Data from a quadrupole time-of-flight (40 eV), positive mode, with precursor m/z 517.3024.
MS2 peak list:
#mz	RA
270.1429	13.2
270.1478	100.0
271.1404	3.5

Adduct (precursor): [2M+Na]+
Assigned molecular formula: C15H21NO2
